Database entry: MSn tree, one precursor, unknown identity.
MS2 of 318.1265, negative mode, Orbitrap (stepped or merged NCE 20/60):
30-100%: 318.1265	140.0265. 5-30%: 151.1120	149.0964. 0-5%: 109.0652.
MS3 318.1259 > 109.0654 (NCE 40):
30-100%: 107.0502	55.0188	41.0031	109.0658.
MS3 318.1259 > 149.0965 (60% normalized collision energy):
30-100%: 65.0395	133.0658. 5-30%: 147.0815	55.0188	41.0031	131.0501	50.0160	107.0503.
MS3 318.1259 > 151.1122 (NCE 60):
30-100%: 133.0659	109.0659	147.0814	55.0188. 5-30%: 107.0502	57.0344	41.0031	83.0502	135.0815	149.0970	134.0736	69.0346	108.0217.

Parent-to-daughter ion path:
C18H21ClNO2- -(C11H12ClNO)-> C7H9O-
C18H21ClNO2- -(C8H8ClNO)-> C10H13O-
C18H21ClNO2- -(C8H6ClNO)-> C10H15O-
Adduct: [M-H]-
Formula: C18H22ClNO2
Smiles: Cc1c(Cl)cccc1NC(=O)C12CCC(C)(C(=O)C1)C2(C)C
